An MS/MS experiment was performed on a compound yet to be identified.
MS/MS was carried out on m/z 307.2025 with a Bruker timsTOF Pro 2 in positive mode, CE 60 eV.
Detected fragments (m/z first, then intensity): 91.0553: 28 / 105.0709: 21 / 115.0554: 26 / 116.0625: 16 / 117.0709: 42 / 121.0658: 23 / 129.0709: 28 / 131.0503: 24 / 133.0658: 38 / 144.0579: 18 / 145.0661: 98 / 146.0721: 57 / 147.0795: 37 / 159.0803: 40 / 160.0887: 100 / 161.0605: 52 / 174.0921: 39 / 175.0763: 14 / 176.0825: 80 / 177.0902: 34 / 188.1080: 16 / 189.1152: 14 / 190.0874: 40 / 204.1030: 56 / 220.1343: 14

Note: [M+H]+ assumed; M = 307.2025 - 1.0073 = 306.1952 Da.
14 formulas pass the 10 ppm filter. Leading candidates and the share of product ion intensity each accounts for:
C17H26N2O3 +2.9 ppm, 93%
C15H23FN6 -5.2 ppm, 60%
C12H27ClN6O +5.7 ppm, 34%
C11H27N6O2P +6.2 ppm, 35%
C10H23FN8O2 +7.9 ppm, 62%
Note: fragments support C17H26N2O3 best. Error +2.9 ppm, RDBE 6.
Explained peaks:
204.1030 C12H14NO2+, loss of C5H13NO
176.0825 C11H12O2+, loss of C6H15N2O
161.0605 C10H9O2+, loss of C7H18N2O
160.0887 C11H12O+, loss of C6H15N2O2
146.0721 C10H10O+, loss of C7H17N2O2
145.0661 C10H9O+, loss of C7H18N2O2
117.0709 C9H9+, loss of C8H18N2O3
Identified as CCNC(=O)CCN1CCc2cc(OC)c(OC)cc2CC1 (molecular formula C17H26N2O3).
